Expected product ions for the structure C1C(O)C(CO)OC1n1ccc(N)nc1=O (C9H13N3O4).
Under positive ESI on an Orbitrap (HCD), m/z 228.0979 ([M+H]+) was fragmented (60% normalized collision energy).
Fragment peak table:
112.0504 999
95.0238 252
69.0445 89
94.0399 34
45.0334 32
52.0181 23
67.0289 22
